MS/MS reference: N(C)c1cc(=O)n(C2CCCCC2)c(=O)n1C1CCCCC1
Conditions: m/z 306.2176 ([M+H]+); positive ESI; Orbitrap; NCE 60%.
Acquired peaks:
strong (>30%): 82.0283 99.0549 142.0607 [C5H8N3O2+]
medium (5-30%): 55.0539 [C4H7+] 83.0851 [C6H11+] 91.0538 125.0341 [C5H5N2O2+]
weak (<5%): 61.0393 126.0908
